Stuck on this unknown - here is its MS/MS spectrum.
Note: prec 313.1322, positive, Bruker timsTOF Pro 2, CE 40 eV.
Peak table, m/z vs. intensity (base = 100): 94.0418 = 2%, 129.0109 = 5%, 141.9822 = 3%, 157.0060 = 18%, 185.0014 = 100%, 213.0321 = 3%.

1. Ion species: [M+H]+
2. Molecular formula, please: C15H21ClN2O3
3. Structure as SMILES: CCOc1c(Cl)cc(C(=O)N2CCNCC2C)cc1OC
